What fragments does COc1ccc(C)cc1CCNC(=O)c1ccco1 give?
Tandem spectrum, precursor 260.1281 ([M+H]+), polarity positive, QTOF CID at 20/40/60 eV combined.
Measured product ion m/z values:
S (over 30%):
91.0544 [C7H7+] 149.0969 [C10H13O+]
M (5 to 30%):
77.0387 [C6H5+] 95.0130 [C5H3O2+] 115.0547 [C9H7+] 117.0703 [C9H9+] 119.0859 [C9H11+] 134.0733 [C9H10O+]
CCS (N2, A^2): 156.6
